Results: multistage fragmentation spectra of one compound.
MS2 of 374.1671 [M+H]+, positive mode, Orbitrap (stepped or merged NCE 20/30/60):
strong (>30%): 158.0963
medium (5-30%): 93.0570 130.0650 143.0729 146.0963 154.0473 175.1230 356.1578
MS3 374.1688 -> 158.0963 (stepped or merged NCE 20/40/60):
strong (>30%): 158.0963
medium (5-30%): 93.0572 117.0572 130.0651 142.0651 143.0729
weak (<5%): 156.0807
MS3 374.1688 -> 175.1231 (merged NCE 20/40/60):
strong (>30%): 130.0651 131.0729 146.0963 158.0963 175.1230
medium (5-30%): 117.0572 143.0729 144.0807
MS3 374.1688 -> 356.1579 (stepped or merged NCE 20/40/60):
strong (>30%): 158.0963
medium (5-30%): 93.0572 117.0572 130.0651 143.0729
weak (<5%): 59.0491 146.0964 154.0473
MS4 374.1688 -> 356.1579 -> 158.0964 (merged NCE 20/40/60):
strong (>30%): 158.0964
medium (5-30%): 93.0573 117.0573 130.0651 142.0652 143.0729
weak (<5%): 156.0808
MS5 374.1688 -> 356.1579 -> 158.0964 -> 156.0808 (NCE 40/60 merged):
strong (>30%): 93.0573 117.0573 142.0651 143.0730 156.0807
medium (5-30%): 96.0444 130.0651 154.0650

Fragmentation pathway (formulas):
C17H23F3N3O3+ -(C6H11F3N2O3)-> C11H12N+
C17H23F3N3O3+ -(C6H8F3NO3)-> C11H15N2+
C17H23F3N3O3+ -(H2O)-> C17H21F3N3O2+ -(C6H9F3N2O2)-> C11H12N+ -(H2)-> C11H10N+
FORMULA	C17H22F3N3O3
SMILES	C(c1ccccn1)C1(O)CCN(C(=O)C(C)(C)NC(=O)C(F)(F)F)CC1
